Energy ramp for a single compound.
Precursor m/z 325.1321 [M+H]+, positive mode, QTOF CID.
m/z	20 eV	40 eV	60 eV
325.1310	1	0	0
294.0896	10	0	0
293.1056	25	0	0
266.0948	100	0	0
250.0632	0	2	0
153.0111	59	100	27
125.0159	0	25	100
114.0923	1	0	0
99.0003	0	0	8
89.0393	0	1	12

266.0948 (C14H17ClNO2+) is most intense at low collision energy but is overtaken by 125.0159 (C7H6Cl+) at high collision energy.
fragments	293.1056 C15H18ClN2O2+, 266.0948 C14H17ClNO2+, 153.0111 C8H6ClO+, 125.0159 C7H6Cl+, 89.0393 C7H5+
formula	C16H21ClN2O3
smiles	CNC(=O)C1(COC)CCCN1C(=O)c1cccc(Cl)c1C
